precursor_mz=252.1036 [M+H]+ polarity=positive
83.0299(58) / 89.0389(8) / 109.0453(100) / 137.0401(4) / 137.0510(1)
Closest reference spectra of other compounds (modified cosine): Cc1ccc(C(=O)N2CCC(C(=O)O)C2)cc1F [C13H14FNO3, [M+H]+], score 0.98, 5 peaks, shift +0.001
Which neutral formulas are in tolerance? C13H14FNO3 (+2.2 ppm), C10H19Cl2N3 (+2.9 ppm), C8H14F5NO2 (+7.4 ppm), C6H11F2N7O2 (+8.3 ppm), C8H17N3O4S (+9.3 ppm); 16 CHNOPSFCl formulas within 10 ppm
Composition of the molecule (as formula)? C13H14FNO3
Major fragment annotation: 137.0401 C8H6FO+, 109.0453 C7H6F+, 89.0389 C7H5+
Substructure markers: 109.0453 = fluorobenzyl
Functional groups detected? carboxylic acid, amide, benzene ring, aryl fluoride
Molecule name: 1-(3-fluoro-4-methylbenzamido)cyclobutane-1-carboxylic acid
Annotated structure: Cc1ccc(C(=O)NC2(C(=O)O)CCC2)cc1F
MS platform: Bruker timsTOF Pro 2
CE: 60 eV
CCS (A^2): 154.6
